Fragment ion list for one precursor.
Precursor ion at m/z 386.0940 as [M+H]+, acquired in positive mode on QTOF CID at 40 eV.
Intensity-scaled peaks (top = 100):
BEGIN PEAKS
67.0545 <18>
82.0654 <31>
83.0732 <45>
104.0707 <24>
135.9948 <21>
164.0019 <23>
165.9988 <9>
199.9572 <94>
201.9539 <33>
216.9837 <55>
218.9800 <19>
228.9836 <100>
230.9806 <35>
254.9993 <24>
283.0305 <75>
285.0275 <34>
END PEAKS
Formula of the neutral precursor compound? C16H20ClN3O4S. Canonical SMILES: CCN(CC(=O)O)C1CCN(S(=O)(=O)c2cc(Cl)ccc2C#N)CC1.
